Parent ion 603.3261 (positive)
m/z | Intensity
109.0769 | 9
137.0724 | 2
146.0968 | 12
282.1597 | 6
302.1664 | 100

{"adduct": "[2M+H]+", "formula": "C17H20FN3O", "fragments": "302.1664 C17H21FN3O+; 282.1597 C17H20N3O+; 146.0968 C10H12N+", "groups": "amide, benzene ring, pyrrolidine, pyrazole", "smiles": "[nH]1nc(C)c(CC(=O)N2CCC(F)(c3ccccc3)C2)c1C", "instrument": "Bruker timsTOF Pro 2", "collision_energy": "20/40/60 eV combined", "ccs": "264.7"}
